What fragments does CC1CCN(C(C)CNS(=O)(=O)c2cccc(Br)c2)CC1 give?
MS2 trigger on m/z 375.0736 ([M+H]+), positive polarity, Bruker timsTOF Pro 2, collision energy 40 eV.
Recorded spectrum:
- Abundant [over 30%]: 100.112 [C6H14N+], 140.144 [C9H18N+], 154.950 [C6H4Br+], 218.911 [C6H4BrO2S+]
- Less abundant [5 to 30%]: 72.081 [C4H10N+], 98.097 [C6H12N+], 126.128 [C8H16N+], 275.970 [C9H11BrNO2S+], 375.073 [C15H24BrN2O2S+]
- Low abundance [up to 5%]: 182.956
CCS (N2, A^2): 178.3
